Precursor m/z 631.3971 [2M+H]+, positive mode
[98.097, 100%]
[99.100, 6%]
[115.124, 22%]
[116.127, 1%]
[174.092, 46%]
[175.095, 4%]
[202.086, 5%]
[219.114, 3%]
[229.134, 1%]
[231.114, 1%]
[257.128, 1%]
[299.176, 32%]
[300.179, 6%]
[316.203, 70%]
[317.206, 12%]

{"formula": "C18H25N3O2", "precursor_ion": "C36H51N6O4+", "smiles": "c1cc(N2CCCC2=O)ccc1CC(=O)N1CCC(N)CC1C", "instrument": "Bruker timsTOF Pro 2", "collision_energy": "60 eV", "ccs": "248.6"}
